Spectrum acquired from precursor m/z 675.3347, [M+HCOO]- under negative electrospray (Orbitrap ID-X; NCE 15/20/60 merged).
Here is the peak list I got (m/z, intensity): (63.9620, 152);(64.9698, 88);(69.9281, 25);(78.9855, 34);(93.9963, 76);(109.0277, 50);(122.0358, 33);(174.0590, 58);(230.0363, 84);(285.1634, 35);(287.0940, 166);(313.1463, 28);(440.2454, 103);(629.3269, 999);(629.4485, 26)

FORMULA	C32H47FN6O4S
SMILES	CC(C)N(C(=O)c1cc(F)ccc1Oc1cncnc1N1CC2(CCN(CC3CCC(NS(C)(=O)=O)CC3)CC2)C1)C(C)C
